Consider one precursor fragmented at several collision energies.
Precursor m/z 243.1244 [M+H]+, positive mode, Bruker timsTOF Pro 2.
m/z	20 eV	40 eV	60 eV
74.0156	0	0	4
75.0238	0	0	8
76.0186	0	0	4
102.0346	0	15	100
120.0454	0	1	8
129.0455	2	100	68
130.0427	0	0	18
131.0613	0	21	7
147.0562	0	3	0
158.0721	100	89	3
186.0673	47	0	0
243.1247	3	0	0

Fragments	186.0673 C10H8N3O+, 158.0721 C9H8N3+, 131.0613 C8H7N2+, 129.0455 C8H5N2+
Formula	C13H14N4O
Smiles	O=C(CNc1cnc2ccccc2n1)NC1CC1
